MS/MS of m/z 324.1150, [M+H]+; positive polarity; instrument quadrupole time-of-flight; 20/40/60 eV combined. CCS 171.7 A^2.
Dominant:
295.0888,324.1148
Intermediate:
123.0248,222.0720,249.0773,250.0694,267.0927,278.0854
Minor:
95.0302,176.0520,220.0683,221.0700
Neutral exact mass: 323.1070. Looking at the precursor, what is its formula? C18H15FN3O2+. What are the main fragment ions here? 295.0888 C17H12FN2O2+, 278.0854 C17H11FN2O+, 267.0927 C16H12FN2O+, 95.0302 C6H4F+. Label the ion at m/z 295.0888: C17H12FN2O2+. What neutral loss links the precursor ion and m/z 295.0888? CH3N. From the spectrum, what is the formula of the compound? C18H14FN3O2. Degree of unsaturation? 13. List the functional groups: lactam; phenol; benzene ring; pyrazole; aryl fluoride. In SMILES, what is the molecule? CN1C(=O)c2[nH]nc(-c3ccccc3O)c2C1c1ccc(F)cc1.
